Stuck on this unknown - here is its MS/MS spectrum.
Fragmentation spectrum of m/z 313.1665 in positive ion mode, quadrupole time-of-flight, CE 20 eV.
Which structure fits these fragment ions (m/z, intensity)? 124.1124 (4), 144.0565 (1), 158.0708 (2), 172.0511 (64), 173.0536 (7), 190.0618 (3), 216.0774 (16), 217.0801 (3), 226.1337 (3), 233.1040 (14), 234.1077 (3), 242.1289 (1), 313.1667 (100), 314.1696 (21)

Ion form [M+H]+; neutral M computed as 313.1665 - 1.0073 = 312.1592.
Accurate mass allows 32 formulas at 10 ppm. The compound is C17H20N4O2 (+1.9 ppm, 10 rings plus double bonds).
Top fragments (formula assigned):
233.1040 C11H13N4O2+, loss of C6H8
216.0774 C11H10N3O2+, loss of C6H11N
172.0511 C9H6N3O+, loss of C8H15NO
124.1124 C8H14N+, loss of C9H7N3O2
Portions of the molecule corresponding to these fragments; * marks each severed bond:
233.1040 *OCCN(*)C(=O)c1cccc(-c2ncn[nH]2)c1
172.0511 *C(=O)c1cccc(-c2ncn[nH]2)c1
Final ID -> O=C(c1cccc(-c2ncn[nH]2)c1)N1CCOC2(CCCC2)C1 | C17H20N4O2
